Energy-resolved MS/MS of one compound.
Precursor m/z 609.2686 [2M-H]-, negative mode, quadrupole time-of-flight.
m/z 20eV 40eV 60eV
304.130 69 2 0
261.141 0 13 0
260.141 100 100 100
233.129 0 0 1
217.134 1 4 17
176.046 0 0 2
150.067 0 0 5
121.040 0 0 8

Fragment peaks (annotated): 304.130 C15H18N3O4-, 260.141 C14H18N3O2-, 217.134 C13H17N2O-. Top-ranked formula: C15H19N3O4. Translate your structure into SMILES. O=C(O)C(C(=O)NCc1ccc(C(N)=O)nc1)C1CCCC1.
